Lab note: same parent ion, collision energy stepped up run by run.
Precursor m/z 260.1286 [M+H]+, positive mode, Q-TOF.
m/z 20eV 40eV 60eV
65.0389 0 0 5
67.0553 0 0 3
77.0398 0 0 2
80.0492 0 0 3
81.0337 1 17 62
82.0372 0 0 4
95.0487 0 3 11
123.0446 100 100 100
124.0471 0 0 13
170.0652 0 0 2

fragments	123.0446 C7H7O2+; 95.0487 C6H7O+; 81.0337 C5H5O+
formula	C15H17NO3
smiles	CCOc1ccccc1NC(=O)c1cc(C)oc1C
name	N-(2-ethoxyphenyl)-2,5-dimethylfuran-3-carboxamide
